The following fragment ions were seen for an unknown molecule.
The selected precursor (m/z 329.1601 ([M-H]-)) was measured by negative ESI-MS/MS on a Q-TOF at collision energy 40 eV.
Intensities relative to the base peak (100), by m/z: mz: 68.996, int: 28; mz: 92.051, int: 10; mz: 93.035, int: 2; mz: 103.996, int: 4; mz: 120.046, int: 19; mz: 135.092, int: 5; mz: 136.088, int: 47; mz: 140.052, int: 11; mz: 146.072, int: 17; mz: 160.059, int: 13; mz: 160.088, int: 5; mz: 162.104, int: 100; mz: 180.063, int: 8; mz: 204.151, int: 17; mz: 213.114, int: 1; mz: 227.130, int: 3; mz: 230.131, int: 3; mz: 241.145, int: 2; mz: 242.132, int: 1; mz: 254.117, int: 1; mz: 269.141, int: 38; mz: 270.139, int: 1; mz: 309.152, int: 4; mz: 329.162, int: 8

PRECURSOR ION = C15H20F3N4O-
FORMULA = C15H21F3N4O
SMILES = Cc1nc(C)c(C)c(N2CCCC(C(=O)NCC(F)(F)F)C2)n1
